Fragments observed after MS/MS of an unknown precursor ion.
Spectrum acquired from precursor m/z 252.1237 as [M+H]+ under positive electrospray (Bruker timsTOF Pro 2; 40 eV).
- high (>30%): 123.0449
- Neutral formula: C13H17NO4
- Translate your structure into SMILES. c1(C)cc(C)c(C(=O)N2CCC(C)(C(=O)O)C2)o1
